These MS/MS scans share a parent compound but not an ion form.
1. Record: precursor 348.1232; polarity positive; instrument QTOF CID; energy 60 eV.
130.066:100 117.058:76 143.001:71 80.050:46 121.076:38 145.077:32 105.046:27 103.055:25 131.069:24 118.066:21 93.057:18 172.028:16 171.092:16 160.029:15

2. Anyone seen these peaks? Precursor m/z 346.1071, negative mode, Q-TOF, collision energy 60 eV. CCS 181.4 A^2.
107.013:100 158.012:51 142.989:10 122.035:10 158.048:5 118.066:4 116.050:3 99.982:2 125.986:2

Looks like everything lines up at 347.1159 from 348.1232 as [M+H]+; 347.1144 from 346.1071 as [M-H]- neutral.
formula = C16H18ClN5O2
fragments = from the [M+H]+ precursor, 143.001 C5H4ClN2O+, 130.066 C9H8N+, 121.076 C7H9N2+, 117.058 C8H7N+, 80.050 C5H6N+
smiles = COc1ncc(Cl)c(NCC2CC(=O)N(C)C2c2ccncc2)n1
